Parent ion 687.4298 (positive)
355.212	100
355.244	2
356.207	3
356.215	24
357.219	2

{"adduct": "[2M+Na]+", "formula": "C18H28N4O2", "fragments": "355.212 C18H28N4NaO2+", "instrument": "Bruker timsTOF Pro 2", "collision_energy": "60 eV", "ccs": "248.5"}
